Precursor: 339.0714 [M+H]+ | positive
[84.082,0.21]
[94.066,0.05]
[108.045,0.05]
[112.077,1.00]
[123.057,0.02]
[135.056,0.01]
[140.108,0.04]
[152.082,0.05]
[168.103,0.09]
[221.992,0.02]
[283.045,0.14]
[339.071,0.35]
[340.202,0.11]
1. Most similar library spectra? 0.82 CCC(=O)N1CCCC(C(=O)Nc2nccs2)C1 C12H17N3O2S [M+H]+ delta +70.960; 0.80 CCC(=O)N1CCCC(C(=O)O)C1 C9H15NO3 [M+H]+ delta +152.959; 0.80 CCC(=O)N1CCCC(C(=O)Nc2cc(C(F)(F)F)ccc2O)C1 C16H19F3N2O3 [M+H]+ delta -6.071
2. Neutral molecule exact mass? 338.0630
3. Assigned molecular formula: C15H19BrN2O2
4. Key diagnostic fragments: 84.082 = tetrahydropyridinium (piperidine type)
5. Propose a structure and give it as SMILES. CCC(=O)N1CCC(C(=O)Nc2ccc(Br)cc2)CC1
6. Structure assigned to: N-(4-bromophenyl)-1-propanoylpiperidine-4-carboxamide
7. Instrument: Bruker timsTOF Pro 2
8. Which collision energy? stepped 20/40/60 eV
